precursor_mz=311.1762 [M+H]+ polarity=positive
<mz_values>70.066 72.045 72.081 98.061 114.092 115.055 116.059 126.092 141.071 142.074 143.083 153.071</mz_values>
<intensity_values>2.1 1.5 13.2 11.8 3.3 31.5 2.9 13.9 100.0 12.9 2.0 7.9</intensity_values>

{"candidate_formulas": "C14H25F3N2S (-0.4 ppm), C19H22N2O2 (+2.6 ppm), C11H26N4O4S (+4.7 ppm), C12H27FN4S2 (+9.0 ppm); 25 CHNOPSFCl formulas within 10 ppm", "formula": "C19H22N2O2", "fragments": "153.071 C12H9+, 141.071 C11H9+, 126.092 C7H12NO+, 114.092 C6H12NO+, 98.061 C5H8NO+, 72.081 C4H10N+", "groups": "amide; benzene ring; pyrrolidine", "name": "2-(naphthalen-2-yl)-N-[3-oxo-3-(pyrrolidin-1-yl)propyl]acetamide", "smiles": "O=C(Cc1ccc2ccccc2c1)NCCC(=O)N1CCCC1", "instrument": "Bruker timsTOF Pro 2", "collision_energy": "60 eV", "ccs": "182.0"}
